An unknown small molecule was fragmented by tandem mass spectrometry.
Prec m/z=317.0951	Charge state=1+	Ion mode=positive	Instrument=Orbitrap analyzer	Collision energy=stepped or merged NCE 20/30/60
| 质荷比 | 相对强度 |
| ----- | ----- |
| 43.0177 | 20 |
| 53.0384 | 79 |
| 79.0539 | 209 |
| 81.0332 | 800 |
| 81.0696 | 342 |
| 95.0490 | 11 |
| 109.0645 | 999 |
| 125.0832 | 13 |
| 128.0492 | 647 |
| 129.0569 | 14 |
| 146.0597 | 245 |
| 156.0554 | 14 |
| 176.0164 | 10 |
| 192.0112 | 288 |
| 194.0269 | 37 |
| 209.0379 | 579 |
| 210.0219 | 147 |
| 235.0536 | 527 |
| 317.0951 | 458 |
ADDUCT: [M+H]+
NEUTRAL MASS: 316.0882
PRECURSOR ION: C16H17N2O3S+
FRAGMENTS: 235.0536 C11H11N2O2S+, 209.0379 C9H9N2O2S+, 128.0492 C9H6N+, 109.0645 C7H9O+, 81.0332 C5H5O+
FORMULA: C16H16N2O3S
RDBE: 10
GROUPS: sulfonamide; benzene ring; pyridine; furan
SMILES: CC(Cc1ccoc1)NS(=O)(=O)c1cccc2cccnc12
